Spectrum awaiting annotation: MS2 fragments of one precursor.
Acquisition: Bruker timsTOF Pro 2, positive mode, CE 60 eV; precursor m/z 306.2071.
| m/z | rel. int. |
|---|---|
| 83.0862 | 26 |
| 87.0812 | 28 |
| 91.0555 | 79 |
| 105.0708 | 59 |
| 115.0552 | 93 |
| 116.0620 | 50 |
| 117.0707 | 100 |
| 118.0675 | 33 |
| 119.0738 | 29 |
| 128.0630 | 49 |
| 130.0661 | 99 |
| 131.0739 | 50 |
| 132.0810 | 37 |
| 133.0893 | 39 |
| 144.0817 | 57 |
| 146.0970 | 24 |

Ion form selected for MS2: [M+H]+. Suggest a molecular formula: C18H27NO3. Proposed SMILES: Cc1ccccc1C1CN(CCC(C)(C)CC(=O)O)CCO1.
